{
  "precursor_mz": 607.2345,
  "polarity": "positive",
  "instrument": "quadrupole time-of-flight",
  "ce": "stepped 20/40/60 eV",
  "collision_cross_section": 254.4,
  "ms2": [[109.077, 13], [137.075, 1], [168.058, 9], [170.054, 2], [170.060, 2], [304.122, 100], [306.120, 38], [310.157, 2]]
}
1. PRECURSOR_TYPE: [2M+H]+
2. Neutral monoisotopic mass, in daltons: 303.1138
3. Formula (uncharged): C16H18ClN3O
4. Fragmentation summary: 304.122 C16H19ClN3O+, 168.058 C9H11ClN+, 109.077 C6H9N2+
5. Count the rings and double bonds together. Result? 9
6. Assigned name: 1-(8-chloro-1,2,3,4-tetrahydroisoquinolin-2-yl)-2-(3,5-dimethyl-1H-pyrazol-4-yl)ethan-1-one
7. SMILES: Cc1n[nH]c(C)c1CC(=O)N1CCc2cccc(Cl)c2C1
